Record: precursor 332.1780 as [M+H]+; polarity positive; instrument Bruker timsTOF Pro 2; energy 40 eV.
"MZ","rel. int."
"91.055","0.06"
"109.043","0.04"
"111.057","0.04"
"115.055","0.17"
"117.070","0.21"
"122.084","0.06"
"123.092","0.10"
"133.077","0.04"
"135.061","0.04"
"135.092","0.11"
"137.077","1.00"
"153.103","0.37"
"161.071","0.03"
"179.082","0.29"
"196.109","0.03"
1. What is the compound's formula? C18H22FN3O2
2. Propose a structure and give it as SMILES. Cc1cc(F)ccc1C(C)NC(=O)C1CCOC1c1nccn1C
3. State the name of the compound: (2R,3R)-N-[(1S)-1-(4-fluoro-2-methylphenyl)ethyl]-2-(1-methyl-1H-imidazol-2-yl)oxolane-3-carboxamide
